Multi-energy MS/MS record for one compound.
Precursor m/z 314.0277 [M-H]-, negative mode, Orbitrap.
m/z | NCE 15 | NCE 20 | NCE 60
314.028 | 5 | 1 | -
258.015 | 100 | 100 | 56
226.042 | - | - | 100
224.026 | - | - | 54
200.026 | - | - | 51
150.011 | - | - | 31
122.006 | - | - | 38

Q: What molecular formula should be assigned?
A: C14H10ClN5S
Q: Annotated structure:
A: c1cc(C2C=C(c3cccs3)Nc3nnnn32)ccc1Cl
Q: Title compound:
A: 7-(4-chlorophenyl)-5-(2-thienyl)-4,7-dihydrotetraazolo[1,5-a]pyrimidine
